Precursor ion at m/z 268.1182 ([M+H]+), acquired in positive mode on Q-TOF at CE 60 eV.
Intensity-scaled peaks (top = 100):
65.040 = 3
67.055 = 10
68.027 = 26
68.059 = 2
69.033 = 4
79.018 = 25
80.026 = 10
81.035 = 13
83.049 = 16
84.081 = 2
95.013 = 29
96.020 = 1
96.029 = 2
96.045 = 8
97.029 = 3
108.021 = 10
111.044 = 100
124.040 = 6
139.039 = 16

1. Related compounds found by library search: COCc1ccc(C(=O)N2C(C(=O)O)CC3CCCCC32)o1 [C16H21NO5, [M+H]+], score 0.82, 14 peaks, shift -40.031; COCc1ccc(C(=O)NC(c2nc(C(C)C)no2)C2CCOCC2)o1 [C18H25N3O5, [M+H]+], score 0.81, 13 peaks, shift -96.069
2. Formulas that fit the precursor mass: C13H17NO5 (+0.9 ppm), C14H13N5O (-4.1 ppm), C8H18ClN5O3 (+4.1 ppm), C6H15ClFN9 (-5.1 ppm), C11H22FNOS2 (-6.6 ppm); 12 CHNOPSFCl formulas within 10 ppm
3. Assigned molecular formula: C13H17NO5
4. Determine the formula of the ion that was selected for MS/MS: C13H18NO5+
5. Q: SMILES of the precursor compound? COCc1ccc(C(=O)NC2CCC(C(=O)O)C2)o1
